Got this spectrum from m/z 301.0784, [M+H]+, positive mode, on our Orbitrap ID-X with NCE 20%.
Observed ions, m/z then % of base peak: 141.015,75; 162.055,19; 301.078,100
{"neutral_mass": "300.0710", "formula": "C16H10F2N2O2", "rdbe": "12", "smiles": "O=C(Nc1nc(-c2ccccc2)co1)c1ccc(F)cc1F"}
